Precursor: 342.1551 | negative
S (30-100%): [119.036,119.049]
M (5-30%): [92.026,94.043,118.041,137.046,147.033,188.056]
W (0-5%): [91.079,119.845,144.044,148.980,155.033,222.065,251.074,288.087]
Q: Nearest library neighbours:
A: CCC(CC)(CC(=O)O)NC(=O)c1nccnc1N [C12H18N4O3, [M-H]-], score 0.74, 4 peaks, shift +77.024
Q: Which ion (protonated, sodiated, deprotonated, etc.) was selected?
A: [M-H]-
Q: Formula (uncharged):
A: C17H21N5O3
Q: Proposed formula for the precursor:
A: C17H20N5O3-
Q: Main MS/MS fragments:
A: 137.046 C5H5N4O-; 119.049 C8H7O-; 119.036 C5H3N4-; 118.041 C6H4N3-; 92.026 C4H2N3-
Q: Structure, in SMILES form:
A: C(=O)(NCC(Cc1ccc(OCC)cc1)C(N)=O)c1nccnc1N
Q: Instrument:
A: Bruker timsTOF Pro 2
Q: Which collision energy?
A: 60 eV
Q: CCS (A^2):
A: 190.3
